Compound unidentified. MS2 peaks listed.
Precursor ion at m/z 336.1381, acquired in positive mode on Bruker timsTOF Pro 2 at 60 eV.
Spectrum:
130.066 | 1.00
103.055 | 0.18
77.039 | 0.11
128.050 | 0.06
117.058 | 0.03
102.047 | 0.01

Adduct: [M+H]+
Formula: C16H21N3O3S
Smiles: CCS(=O)(=O)N1CCN(C(=O)Cn2ccc3ccccc32)CC1
